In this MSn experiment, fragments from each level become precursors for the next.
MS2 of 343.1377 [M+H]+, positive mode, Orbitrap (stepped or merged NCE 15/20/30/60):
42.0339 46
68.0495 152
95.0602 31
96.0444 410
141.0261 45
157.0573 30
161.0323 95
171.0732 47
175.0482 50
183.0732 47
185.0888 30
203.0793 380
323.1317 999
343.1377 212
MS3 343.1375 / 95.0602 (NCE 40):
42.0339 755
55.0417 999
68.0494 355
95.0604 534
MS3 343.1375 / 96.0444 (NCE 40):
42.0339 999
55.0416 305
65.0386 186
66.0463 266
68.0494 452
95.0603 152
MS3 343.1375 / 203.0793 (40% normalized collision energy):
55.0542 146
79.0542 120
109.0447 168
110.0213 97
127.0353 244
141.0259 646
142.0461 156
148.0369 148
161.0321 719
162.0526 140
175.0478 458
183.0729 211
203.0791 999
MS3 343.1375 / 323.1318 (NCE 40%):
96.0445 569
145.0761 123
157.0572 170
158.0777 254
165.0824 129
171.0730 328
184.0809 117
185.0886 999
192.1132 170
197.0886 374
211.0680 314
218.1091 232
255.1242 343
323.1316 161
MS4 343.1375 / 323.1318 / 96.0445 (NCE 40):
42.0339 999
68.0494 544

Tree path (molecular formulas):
C15H18F3N4O2+, minus C10H11F3N2O2 gives C5H7N2+
C15H18F3N4O2+, minus C10H12F3N3O gives C5H6NO+
C15H18F3N4O2+, minus C6H8N2O2 gives C9H10F3N2+
C15H18F3N4O2+, minus FH gives C15H17F2N4O2+, minus C10H11F2N3O gives C5H6NO+
What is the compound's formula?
C15H17F3N4O2
Give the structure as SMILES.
Cc1cc(CNC(=O)Cn2nc(C(F)(F)F)c3c2CCCC3)on1
